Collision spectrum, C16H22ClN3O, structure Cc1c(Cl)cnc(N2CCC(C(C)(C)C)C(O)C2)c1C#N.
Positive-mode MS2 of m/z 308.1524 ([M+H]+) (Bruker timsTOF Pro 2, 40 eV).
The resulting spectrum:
S 30-100%: m/z 178.0174 [C8H5ClN3+], 180.0328 [C8H7ClN3+], 206.0487 [C10H9ClN3+]
M 5-30%: m/z 151.0067 [C7H4ClN2+], 194.0492 [C9H9ClN3+], 220.0644 [C11H11ClN3+], 234.0795 [C12H13ClN3+], 290.1433 [C16H21ClN3+]
W 0-5%: m/z 95.0864 [C7H11+], 153.0223 [C7H6ClN2+], 168.0335 [C7H7ClN3+], 203.0373 [C11H8ClN2+], 208.0644 [C10H11ClN3+], 217.0529 [C12H10ClN2+], 218.0507, 262.1108 [C14H17ClN3+]
CCS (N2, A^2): 172.8
